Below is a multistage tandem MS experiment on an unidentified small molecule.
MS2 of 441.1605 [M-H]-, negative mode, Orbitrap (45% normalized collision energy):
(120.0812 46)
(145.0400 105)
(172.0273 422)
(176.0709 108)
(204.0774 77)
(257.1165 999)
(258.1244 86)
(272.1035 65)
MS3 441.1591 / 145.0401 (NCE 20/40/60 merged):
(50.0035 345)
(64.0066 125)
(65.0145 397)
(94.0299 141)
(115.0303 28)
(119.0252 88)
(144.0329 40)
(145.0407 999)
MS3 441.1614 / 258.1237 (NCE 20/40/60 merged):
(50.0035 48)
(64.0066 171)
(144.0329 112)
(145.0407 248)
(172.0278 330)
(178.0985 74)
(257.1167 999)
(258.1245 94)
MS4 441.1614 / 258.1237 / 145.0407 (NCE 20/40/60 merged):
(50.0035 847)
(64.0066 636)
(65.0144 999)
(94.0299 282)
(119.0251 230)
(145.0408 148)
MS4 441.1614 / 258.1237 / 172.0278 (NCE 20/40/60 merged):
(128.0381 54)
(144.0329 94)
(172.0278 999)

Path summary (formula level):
C22H25N4O4S-, minus C8H9NO2S gives C14H16N3O2-, minus C6H11NO gives C8H5N2O-
C22H25N4O4S-, minus C8H9NO2S gives C14H16N3O2-, minus C5H12N gives C9H4N2O2-
- Molecular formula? C22H26N4O4S
- Structure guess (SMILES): Cc1ccc(N(C)S(=O)(=O)c2cc(-c3[nH]ncc3C(=O)N3CCCCC3)oc2C)cc1
- Molecule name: N,2-DIMETHYL-N-(4-METHYLPHENYL)-5-[4-(PIPERIDINE-1-CARBONYL)-1H-PYRAZOL-5-YL]FURAN-3-SULFONAMIDE
